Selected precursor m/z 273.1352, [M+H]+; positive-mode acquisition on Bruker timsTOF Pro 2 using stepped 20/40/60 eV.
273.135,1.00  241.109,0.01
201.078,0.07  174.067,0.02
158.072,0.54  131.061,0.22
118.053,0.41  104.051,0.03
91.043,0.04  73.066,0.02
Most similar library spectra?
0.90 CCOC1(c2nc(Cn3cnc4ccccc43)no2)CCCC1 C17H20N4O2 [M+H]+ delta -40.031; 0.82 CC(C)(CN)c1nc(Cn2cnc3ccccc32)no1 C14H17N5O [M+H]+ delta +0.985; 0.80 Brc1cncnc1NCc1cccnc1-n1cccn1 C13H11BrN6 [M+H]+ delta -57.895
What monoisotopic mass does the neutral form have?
272.1273
Which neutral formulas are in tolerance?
C14H16N4O2 (+2.2 ppm), C12H21N2O3P (-3.9 ppm), C13H21ClN2O2 (-4.5 ppm), C8H18F2N4O4 (-6.2 ppm); 19 CHNOPSFCl formulas within 10 ppm
State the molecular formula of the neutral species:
C14H16N4O2
Annotated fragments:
201.078 C10H9N4O+; 131.061 C8H7N2+; 118.053 C7H6N2+
What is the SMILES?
c1nc2ccccc2n1Cc1noc(C(C)(C)OC)n1
